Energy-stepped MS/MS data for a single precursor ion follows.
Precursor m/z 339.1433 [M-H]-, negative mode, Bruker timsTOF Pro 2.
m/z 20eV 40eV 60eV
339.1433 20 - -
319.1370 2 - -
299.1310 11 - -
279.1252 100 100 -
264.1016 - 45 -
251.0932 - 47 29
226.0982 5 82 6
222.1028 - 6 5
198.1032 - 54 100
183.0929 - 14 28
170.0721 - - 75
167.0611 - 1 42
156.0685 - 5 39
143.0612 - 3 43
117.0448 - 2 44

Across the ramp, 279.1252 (C16H15N4O-) is the base peak at the low end and 198.1032 (C12H12N3-) at the high end.
FRAGMENTS	299.1310 C16H16FN4O-; 279.1252 C16H15N4O-; 226.0982 C13H12N3O-; 198.1032 C12H12N3-; 183.0929 C12H11N2-; 170.0721 C10H8N3-; 167.0611 C11H7N2-; 156.0685 C10H8N2-
FORMULA	C16H19F3N4O
SMILES	CN(CC(F)(F)F)C(=O)N1CCCCC1c1nc2ccccc2[nH]1
